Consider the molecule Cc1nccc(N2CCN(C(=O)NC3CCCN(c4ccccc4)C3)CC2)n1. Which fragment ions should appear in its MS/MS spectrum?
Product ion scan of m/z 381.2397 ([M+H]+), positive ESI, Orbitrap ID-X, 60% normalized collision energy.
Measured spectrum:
<masses>104.049 109.076 132.081 136.087 158.096 160.112 179.129 203.118</masses>
<heights>9 7 28 15 11 100 19 10</heights>
